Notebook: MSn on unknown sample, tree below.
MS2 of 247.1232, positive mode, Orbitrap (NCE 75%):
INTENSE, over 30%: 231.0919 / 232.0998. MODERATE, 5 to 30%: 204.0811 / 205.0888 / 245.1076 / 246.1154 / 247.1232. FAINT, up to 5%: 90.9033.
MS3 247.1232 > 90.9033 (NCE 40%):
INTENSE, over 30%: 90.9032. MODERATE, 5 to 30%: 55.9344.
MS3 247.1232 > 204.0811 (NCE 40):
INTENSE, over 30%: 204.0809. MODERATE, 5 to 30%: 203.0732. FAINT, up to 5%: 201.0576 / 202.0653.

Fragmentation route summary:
C17H15N2+ -(C2H5N)-> C15H10N+
{"adduct": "[M+H]+", "formula": "C17H14N2", "np_class": "Alkaloids; Tryptophan alkaloids", "name": "ellipticine", "smiles": "Cc1c2ccncc2c(C)c2c1[nH]c1ccccc12"}
